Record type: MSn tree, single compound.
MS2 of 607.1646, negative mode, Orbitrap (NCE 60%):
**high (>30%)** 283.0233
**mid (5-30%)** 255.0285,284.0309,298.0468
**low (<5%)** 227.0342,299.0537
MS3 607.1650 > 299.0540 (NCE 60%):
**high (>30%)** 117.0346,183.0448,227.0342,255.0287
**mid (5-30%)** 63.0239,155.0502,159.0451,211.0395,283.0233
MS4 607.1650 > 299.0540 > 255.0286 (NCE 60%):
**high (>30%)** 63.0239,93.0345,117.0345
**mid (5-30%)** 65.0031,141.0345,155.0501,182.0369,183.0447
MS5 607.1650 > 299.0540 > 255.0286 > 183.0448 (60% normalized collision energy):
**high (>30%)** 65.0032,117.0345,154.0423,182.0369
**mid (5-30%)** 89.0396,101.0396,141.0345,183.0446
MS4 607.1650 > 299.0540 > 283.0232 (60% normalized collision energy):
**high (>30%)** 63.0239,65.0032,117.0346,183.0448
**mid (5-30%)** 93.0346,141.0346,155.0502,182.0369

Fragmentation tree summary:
C28H31O15- -(C12H20O9)-> C16H11O6- -(C2H4O)-> C14H7O5-
C28H31O15- -(C12H20O9)-> C16H11O6- -(CH4)-> C15H7O6-
What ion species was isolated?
[M-H]-
What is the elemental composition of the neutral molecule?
C28H32O15
What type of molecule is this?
Flavonoid glycosides
In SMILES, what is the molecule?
COc1ccc(-c2oc3cc(OC4OC(C)C(O)C(O)C4O)cc(O)c3c(=O)c2OC2OC(CO)C(O)C(O)C2O)cc1
Source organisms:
Asplenium bulbiferum
